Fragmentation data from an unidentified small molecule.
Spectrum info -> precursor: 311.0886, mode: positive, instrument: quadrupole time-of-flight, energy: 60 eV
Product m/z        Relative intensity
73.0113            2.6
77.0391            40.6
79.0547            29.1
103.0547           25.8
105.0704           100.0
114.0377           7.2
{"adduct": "[M+H]+", "neutral_mass": "310.0810", "precursor_ion": "C14H19N2O2S2+", "fragments": "114.0377 C5H8NS+; 105.0704 C8H9+; 103.0547 C8H7+; 79.0547 C6H7+; 77.0391 C6H5+", "diagnostic_ions": "77.0391 = phenyl", "formula": "C14H18N2O2S2", "rdbe": "7", "groups": "sulfonamide, benzene ring, thiazole", "smiles": "Cc1cnc(CCNS(=O)(=O)Cc2ccccc2C)s1", "name": "N-[2-(5-methyl-1,3-thiazol-2-yl)ethyl]-1-(2-methylphenyl)methanesulfonamide"}
